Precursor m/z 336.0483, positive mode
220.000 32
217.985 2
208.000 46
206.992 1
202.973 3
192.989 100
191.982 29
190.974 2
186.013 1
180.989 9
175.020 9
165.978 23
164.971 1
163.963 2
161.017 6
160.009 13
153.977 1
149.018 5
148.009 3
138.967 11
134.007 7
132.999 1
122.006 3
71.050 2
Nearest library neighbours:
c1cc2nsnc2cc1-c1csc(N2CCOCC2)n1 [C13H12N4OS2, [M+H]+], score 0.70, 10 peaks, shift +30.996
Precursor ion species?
[M+H]+
What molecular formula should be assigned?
C14H13N3O3S2
Detected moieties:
amide, benzene ring, thiazole
SMILES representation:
O=C(COC1CCOC1)Nc1nc2ccc3scnc3c2s1
MS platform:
Bruker timsTOF Pro 2
Energy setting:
60 eV
